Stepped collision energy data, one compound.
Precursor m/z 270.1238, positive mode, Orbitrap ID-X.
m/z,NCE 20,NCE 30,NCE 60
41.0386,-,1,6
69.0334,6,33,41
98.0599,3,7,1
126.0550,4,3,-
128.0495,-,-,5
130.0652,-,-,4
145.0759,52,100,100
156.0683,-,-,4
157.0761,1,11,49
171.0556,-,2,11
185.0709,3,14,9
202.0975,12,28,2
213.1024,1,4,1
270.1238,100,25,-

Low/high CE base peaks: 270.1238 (C15H16N3O2+) / 145.0759 (C9H9N2+).
- What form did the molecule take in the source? [M+H]+
- Fragmentation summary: 202.0975 C11H12N3O+; 185.0709 C11H9N2O+; 171.0556 C10H7N2O+; 157.0761 C10H9N2+; 145.0759 C9H9N2+; 69.0334 C4H5O+
- Assigned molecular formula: C15H15N3O2
- Give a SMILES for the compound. O=C(CNC(=O)C1CC1)Nc1cccc2ncccc12
